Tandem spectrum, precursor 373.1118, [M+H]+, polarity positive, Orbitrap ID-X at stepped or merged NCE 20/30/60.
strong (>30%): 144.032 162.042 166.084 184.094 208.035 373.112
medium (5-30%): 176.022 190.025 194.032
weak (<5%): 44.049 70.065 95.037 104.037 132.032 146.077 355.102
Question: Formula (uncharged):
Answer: C15H15F3N4O4
Question: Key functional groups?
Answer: amide, alcohol, nitro, benzene ring, piperidine, pyrazole, trifluoromethyl
Question: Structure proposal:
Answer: O=C(c1n[nH]c2ccc([N+](=O)[O-])cc12)N1CCC(C(F)(F)F)C(CO)C1
